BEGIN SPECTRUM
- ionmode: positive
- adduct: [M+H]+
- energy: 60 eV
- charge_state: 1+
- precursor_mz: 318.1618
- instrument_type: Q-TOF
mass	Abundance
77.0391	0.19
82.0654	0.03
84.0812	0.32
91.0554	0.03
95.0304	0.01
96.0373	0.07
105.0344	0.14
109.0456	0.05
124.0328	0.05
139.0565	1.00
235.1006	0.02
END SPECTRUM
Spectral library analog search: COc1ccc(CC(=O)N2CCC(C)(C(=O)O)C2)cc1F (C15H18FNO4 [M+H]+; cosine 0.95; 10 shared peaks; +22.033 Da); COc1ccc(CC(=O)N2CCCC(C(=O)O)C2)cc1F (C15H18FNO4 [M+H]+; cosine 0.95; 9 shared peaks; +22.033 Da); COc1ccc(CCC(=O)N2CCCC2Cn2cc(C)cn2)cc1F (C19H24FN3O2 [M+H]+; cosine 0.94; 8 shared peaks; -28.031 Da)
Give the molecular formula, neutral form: C17H20FN3O2
Assign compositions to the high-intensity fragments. 139.0565 C8H8FO+, 109.0456 C7H6F+, 96.0373 C6H5F+, 84.0812 C5H10N+, 77.0391 C6H5+
Enter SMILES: COc1ccc(CC(=O)N2CCCC2Cn2cccn2)cc1F
Name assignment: 2-(3-fluoro-4-methoxyphenyl)-1-{2-[(1H-pyrazol-1-yl)methyl]pyrrolidin-1-yl}ethan-1-one
